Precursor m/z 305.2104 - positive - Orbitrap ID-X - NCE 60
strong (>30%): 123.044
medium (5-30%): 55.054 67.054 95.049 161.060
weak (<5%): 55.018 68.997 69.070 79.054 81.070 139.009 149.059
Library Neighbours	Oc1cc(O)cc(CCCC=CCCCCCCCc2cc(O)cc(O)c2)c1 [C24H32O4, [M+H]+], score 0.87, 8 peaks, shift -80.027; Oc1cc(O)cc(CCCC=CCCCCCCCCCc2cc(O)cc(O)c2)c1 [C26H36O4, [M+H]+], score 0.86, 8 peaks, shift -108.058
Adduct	[M+H-H2O]+
Formula	C19H30O4
Precursor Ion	C19H29O3+
Fragments	161.060 C10H9O2+; 149.059 C9H9O2+; 123.044 C7H7O2+; 95.049 C6H7O+; 81.070 C6H9+; 69.070 C5H9+; 67.054 C5H7+; 55.054 C4H7+
Smiles	CC(O)CCCCCCCCCC(=O)Cc1cc(O)cc(O)c1
